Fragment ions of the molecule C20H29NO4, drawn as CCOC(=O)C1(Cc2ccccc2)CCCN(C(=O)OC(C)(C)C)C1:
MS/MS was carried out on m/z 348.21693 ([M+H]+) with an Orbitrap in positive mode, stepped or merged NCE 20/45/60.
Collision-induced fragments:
91.05387	100
111.10422	2
129.06953	9
157.06454	12
157.10088	11
174.12773	4
183.08039	8
185.09585	6
186.09128	66
200.10721	4
228.10200	43
246.11250	67
246.14859	19
274.14401	42
292.07172	3
292.15427	14
